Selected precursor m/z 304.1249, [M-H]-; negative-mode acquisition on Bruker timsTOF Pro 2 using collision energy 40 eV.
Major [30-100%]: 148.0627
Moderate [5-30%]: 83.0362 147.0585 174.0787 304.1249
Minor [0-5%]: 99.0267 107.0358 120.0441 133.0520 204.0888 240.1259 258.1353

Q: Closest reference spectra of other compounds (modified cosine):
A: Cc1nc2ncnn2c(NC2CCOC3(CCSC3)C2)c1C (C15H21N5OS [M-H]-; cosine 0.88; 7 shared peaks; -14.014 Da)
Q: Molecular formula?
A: C14H19N5OS
Q: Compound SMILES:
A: Cc1cc(NC2CCOC3(CCSC3)C2)n2ncnc2n1
